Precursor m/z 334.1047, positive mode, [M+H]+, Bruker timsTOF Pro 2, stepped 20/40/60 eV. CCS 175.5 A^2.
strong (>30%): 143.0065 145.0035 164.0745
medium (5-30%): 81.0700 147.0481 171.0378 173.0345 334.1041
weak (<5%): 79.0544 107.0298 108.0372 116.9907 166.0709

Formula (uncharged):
C15H21ClFNO2S
Structure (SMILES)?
CCC(NCC1CCS(=O)(=O)CC1)c1cccc(Cl)c1F
